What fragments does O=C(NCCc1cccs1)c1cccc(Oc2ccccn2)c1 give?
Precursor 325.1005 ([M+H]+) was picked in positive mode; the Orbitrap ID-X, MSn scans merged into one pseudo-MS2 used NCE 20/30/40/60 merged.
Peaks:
67.054	108
75.023	91
78.034	101
96.044	203
111.026	278
115.054	284
141.057	219
170.060	999
198.055	627
215.082	214
325.101	133
